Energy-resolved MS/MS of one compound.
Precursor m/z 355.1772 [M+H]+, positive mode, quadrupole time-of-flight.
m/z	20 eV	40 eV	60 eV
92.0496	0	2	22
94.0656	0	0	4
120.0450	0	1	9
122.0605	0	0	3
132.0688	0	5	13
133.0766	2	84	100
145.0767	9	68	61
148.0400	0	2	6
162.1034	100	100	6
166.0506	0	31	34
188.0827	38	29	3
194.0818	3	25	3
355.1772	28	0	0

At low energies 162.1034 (C9H12N3+) dominates the spectrum; 133.0766 (C8H9N2+) does so at high energies.
{"formula": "C19H22N4O3", "smiles": "CCOC(=O)c1c(C)[nH]c(C(=O)NCCc2nc3ccccc3[nH]2)c1C"}
